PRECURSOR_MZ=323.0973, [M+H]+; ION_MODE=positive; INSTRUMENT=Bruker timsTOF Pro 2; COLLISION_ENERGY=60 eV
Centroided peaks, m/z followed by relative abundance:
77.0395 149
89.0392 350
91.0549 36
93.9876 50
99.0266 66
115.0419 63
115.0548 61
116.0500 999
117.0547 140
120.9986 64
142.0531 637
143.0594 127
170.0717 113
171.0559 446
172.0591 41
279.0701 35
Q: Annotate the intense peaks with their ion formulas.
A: 171.0559 C10H7N2O+, 142.0531 C9H6N2+, 77.0395 C6H5+
Q: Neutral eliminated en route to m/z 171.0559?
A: C7H8N2S
Q: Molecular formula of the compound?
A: C17H14N4OS
Q: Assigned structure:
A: CCc1cc(C#N)c(NC(=O)c2ccn(-c3ccccc3)n2)s1
